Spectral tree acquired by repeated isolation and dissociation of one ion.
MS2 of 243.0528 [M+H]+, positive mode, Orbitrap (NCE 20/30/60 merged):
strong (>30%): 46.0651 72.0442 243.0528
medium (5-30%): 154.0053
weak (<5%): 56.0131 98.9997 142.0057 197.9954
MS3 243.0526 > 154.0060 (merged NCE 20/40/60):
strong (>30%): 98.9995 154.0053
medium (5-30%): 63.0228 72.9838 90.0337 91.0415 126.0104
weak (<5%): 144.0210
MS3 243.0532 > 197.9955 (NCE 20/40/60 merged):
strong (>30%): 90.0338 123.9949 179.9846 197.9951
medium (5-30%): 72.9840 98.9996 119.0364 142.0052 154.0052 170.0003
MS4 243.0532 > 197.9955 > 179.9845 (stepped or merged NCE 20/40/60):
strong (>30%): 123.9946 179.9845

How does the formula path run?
C10H12ClN2O3+ -(C3H7NO2)-> C7H5ClNO+
C10H12ClN2O3+ -(C2H7N)-> C8H5ClNO3+ -(H2O)-> C8H3ClNO2+
Formula	C10H11ClN2O3
Smiles	CN(C)C(=O)Nc1ccc(C(=O)O)c(Cl)c1
